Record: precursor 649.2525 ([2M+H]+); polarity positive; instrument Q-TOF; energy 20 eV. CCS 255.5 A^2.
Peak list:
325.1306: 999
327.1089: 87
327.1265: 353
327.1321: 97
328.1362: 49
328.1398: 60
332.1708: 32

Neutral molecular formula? C16H21ClN2O3. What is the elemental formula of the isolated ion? C32H43Cl2N4O6+.
